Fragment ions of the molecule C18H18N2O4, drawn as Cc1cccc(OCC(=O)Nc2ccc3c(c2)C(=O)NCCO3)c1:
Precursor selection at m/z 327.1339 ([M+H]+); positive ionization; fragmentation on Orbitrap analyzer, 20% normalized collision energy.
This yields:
| m/z | rel. int. | ion |
|---|---|---|
| 121.0648 | 24 | C8H9O+ |
| 179.0818 | 18 | C9H11N2O2+ |
| 191.0817 | 100 | C10H11N2O2+ |
| 219.0768 | 4 | C11H11N2O3+ |
| 220.0844 | 3 | C11H12N2O3+ |
| 327.1342 | 87 | C18H19N2O4+ |
